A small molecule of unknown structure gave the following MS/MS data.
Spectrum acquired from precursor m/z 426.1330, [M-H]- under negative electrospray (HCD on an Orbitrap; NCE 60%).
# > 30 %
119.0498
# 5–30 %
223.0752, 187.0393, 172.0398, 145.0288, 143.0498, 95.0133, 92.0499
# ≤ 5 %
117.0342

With [M-H]- as the ion type, we get M = 426.1330 + 1.0073 = 427.1403.
5 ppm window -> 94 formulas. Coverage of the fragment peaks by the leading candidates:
C19H18FN7O4 -0.4 ppm, 100%
C21H21F4NO4 -0.9 ppm, 100%
C20H22N5O4P -1.6 ppm, 100%
C26H21NO5 -4.0 ppm, 100%
Tie-break: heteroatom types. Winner C26H21NO5 (-4.0 ppm, RDBE 17); runner-up C19H18FN7O4 needs more element kinds.
Working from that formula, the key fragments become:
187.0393 C11H7O3-, loss of C15H13NO2
172.0398 C10H6NO2-, loss of C16H14O3
145.0288 C9H5O2-, loss of C17H15NO3
143.0498 C10H7O-, loss of C16H13NO4
119.0498 C8H7O-, loss of C18H13NO4
Record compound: CMC2.24 [C26H21NO5] O=C(C=Cc1ccc(O)cc1)C(C(=O)C=Cc1ccc(O)cc1)C(=O)Nc1ccccc1
